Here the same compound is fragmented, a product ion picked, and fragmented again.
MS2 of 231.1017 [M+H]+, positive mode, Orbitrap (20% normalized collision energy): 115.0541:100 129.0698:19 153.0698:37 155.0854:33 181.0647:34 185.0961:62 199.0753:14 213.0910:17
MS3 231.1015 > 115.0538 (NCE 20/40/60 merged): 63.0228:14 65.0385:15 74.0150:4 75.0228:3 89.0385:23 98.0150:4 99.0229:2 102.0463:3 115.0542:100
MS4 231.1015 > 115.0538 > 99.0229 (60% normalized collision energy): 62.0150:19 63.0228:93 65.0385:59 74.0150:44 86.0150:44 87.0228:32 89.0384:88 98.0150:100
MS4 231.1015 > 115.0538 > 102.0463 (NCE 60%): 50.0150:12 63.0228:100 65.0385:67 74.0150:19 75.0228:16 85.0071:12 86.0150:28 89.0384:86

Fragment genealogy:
C14H15O3+ -(C5H8O3)-> C9H7+ -(CH4)-> C8H3+
C14H15O3+ -(C5H8O3)-> C9H7+ -(CH)-> C8H6+
Formula	C14H14O3
Class	Phenylpropanoids and polyketides / Kavalactones
Np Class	Shikimates and Phenylpropanoids > Styrylpyrones > Kavalactones and derivatives
Name	Kawain
Smiles	COC1=CC(=O)OC(C=Cc2ccccc2)C1
Reported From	Piper methysticum, Piper majusculum, Piper peltatum, among others
